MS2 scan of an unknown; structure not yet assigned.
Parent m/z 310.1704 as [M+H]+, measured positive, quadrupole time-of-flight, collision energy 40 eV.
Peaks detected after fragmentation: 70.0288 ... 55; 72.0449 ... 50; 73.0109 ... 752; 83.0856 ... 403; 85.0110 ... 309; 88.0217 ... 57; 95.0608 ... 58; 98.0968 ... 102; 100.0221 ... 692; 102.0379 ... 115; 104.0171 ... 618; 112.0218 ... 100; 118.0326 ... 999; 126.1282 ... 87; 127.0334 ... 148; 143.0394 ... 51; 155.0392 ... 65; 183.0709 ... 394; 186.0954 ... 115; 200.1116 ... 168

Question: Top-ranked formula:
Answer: C14H23N5OS
Question: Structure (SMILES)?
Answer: CC(SCc1nnnn1C1CC1)C(=O)NC1CCCCC1
